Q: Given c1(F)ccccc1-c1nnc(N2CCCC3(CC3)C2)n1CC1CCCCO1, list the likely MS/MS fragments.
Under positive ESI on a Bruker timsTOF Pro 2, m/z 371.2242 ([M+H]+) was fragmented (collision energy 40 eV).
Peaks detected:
strong (>30%): 81.070 99.081 191.073 273.152 371.224
medium (5-30%): 79.054 95.085 179.074 193.089 205.089 231.104 245.120 275.163 289.147 343.192
weak (<5%): 164.119 244.112 271.135 277.147
